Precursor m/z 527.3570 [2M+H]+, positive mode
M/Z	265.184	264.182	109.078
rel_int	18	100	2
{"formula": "C13H21N5O", "smiles": "o1c(CC(C)(C)C)nnc1NCc1cnn(CC)c1", "name": "5-(2,2-dimethylpropyl)-N-[(1-ethyl-1H-pyrazol-4-yl)methyl]-1,3,4-oxadiazol-2-amine", "instrument": "Bruker timsTOF Pro 2", "collision_energy": "20 eV", "ccs": "240.3"}
